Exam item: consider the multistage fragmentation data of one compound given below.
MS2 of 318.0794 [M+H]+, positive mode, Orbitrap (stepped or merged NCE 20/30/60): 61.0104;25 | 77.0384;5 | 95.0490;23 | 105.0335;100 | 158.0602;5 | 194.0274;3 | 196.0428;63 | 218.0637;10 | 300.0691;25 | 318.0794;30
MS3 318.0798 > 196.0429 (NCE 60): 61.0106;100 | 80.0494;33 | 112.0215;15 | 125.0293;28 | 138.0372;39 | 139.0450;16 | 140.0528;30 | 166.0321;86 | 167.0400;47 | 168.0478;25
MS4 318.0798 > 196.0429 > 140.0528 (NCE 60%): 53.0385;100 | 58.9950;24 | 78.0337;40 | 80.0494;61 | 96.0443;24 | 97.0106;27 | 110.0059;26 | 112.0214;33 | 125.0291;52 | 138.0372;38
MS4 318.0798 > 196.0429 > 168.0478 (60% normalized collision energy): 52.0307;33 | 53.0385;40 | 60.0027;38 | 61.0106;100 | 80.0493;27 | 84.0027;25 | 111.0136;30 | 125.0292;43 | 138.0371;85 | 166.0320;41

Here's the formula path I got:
C16H16NO4S+ -(C7H6O2)-> C9H10NO2S+ -(C2O2)-> C7H10NS+
C16H16NO4S+ -(C7H6O2)-> C9H10NO2S+ -(CO)-> C8H10NOS+
State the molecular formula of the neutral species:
C16H15NO4S
2D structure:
O=C(O)CC1CC(C(=O)c2ccccc2)=C2SCCN2C1=O
